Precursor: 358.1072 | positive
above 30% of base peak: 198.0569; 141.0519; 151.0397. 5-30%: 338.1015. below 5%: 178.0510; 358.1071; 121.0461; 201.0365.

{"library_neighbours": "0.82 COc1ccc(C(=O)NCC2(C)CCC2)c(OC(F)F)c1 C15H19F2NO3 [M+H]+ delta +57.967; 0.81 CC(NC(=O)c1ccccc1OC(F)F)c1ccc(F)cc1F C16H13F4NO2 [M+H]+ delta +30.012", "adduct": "[M+H]+", "candidate_formulas": "C14H19N3O6S (+1.3 ppm), C17H15F4NO3 (+3.1 ppm), C11H20ClF4NO5 (+9.3 ppm); 101 CHNOPSFCl formulas within 10 ppm", "formula": "C17H15F4NO3", "neutral_losses": "FH (hydrogen fluoride) to 338.1015", "smiles": "COc1cccc(C(=O)NC(C)c2ccc(F)cc2F)c1OC(F)F", "name": "2-(difluoromethoxy)-N-[1-(2,4-difluorophenyl)ethyl]-3-methoxybenzamide", "instrument": "Bruker timsTOF Pro 2", "collision_energy": "20 eV", "ccs": "175.4"}
